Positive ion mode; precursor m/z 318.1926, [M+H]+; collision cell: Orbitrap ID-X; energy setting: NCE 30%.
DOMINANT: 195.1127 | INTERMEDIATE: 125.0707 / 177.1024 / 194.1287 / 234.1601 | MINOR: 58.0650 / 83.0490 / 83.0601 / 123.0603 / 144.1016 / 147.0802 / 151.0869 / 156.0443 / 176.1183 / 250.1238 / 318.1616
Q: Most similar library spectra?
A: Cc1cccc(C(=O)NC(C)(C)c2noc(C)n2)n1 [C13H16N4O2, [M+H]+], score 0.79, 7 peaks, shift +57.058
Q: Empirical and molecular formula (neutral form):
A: C16H23N5O2
Q: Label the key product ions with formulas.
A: 234.1601 C13H20N3O+, 194.1287 C10H16N3O+, 177.1024 C10H13N2O+, 125.0707 C6H9N2O+, 83.0601 C4H7N2+
Q: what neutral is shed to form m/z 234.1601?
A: C3H4N2O
Q: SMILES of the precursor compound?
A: Cc1nc(C(C)(C)NC(=O)c2cc(C3CCCCC3)[nH]n2)no1
